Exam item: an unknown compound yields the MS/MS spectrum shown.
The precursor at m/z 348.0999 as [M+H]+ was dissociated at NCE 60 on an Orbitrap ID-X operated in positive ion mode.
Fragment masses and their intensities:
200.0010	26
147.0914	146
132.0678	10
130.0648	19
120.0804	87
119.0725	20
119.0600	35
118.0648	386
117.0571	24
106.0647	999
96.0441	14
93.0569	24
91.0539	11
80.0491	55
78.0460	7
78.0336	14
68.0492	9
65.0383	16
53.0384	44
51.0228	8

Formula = C16H17N3O4S
Smiles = Cc1cccc([N+](=O)[O-])c1S(=O)(=O)N1CCC(c2ccccn2)C1
